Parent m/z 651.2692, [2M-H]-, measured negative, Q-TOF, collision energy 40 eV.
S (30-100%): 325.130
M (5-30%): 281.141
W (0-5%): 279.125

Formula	C17H18N4O3
Fragments	325.130 C17H17N4O3-, 281.141 C16H17N4O-
Smiles	c1ccc(C(=O)N2CCC(C(=O)O)C2)cc1Nc1ccc(C)nn1
